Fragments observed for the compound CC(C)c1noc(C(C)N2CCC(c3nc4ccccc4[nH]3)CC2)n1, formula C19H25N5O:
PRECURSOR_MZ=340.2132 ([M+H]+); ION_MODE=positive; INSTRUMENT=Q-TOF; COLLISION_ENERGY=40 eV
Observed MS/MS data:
strong (>30%): 110.0968 [C7H12N+] 228.1500 [C14H18N3+]
medium (5-30%): 171.0918 [C11H11N2+] 185.1077 [C12H13N2+]
weak (<5%): 119.0604 [C7H7N2+] 159.0918 [C10H11N2+]
CCS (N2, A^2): 182.0
